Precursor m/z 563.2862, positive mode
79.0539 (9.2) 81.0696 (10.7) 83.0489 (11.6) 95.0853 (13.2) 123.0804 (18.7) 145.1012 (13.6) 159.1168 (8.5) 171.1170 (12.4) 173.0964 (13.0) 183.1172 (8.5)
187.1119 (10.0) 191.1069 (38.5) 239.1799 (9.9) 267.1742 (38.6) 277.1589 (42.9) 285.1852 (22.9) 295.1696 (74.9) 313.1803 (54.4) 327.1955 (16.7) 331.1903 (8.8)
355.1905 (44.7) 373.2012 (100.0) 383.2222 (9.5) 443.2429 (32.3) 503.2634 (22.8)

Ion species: [M+H]+. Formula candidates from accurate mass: C25H52Cl2N2O3S2 (-1.3 ppm), C30H42O10 (+2.0 ppm), C21H47N4O9PS (-2.2 ppm), C21H36F6N8O3 (-4.5 ppm); 175 CHNOPSFCl formulas within 5 ppm. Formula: C30H42O10. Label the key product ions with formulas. 373.2012 C22H29O5+; 355.1905 C22H27O4+; 191.1069 C12H15O2+. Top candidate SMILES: CCCC(=O)OC1C(C)CC2(OC(C)=O)C(=O)C3(C)C4CC(C)(C)C(OC(C)=O)C4C(=O)C3(C)C(OC(C)=O)C12. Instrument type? Orbitrap ID-X. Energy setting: NCE 15/20/60 merged.
